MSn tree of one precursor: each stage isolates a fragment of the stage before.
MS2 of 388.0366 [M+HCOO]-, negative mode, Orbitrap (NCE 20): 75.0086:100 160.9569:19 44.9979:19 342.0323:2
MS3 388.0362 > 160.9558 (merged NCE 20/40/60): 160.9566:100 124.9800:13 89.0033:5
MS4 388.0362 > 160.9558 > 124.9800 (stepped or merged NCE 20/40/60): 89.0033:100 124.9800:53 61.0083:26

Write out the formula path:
C16H16Cl2NO6- -(C10H13NO5)-> C6H3Cl2O- -(ClH)-> C6H2ClO-
Formula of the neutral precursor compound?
C15H15Cl2NO4
Compound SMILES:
Cc1ccc(C(O)CNC(=O)COc2ccc(Cl)cc2Cl)o1
